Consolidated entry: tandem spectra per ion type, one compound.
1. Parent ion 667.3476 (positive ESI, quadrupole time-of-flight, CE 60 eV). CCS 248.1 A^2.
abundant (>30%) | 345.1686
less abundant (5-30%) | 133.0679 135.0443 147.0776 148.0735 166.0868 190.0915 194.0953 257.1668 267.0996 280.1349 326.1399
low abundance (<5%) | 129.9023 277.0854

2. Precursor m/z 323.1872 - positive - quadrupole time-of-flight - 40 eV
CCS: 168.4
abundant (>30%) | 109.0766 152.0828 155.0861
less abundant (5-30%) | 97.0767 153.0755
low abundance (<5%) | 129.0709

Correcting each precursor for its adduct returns 322.1792 from 667.3476 as [2M+Na]+, 322.1799 from 323.1872 as [M+H]+.
{"formula": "C19H22N4O", "fragments": "from the [2M+Na]+ precursor, 345.1686 C19H22N4NaO+", "smiles": "Cc1c(CNC(=O)NC(C)c2ccc3ccccc3c2)cnn1C"}
